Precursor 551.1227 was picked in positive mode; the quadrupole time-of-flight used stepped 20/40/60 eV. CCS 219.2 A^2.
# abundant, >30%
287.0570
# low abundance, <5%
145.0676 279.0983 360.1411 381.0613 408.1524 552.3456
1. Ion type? [2M+Na]+
2. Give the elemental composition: C13H13ClN2O2
